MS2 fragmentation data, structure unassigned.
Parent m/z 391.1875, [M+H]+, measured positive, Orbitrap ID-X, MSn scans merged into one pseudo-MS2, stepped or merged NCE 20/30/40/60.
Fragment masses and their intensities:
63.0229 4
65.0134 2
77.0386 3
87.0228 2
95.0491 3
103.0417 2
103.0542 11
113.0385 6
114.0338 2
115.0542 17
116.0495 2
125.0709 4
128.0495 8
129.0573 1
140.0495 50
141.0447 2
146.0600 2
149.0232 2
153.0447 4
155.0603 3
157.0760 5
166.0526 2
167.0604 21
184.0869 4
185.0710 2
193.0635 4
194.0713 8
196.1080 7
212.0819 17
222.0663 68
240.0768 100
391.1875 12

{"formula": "C21H22N6O2", "smiles": "O=C1NCCN1C1CCN(C(=O)c2cnn3c(-c4ccccc4)ccnc23)CC1"}
